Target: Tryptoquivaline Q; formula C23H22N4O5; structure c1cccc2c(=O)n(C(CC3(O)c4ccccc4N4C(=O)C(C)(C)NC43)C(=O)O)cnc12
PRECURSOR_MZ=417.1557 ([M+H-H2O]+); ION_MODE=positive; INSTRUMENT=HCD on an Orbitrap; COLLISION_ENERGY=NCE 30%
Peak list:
abundant: m/z 271.1082	243.1132
less abundant: m/z 147.0555	183.0923	225.1027	199.1234
low abundance: m/z 213.1029	227.1179	286.0981	217.0610	173.0714	327.1611	253.0977	205.0618
